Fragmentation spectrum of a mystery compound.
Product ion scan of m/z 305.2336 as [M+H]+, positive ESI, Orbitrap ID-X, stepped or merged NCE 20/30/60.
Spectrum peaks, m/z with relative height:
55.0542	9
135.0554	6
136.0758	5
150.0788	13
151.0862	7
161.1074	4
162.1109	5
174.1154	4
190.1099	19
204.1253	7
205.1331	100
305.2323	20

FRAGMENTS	205.1331 C12H17N2O+, 190.1099 C11H14N2O+, 150.0788 C8H10N2O+
FORMULA	C17H28N4O
RDBE	6
CLASS	Phenylpiperidines
SMILES	COc1cc(N2CCC(N3CCN(C)CC3)CC2)ccc1N
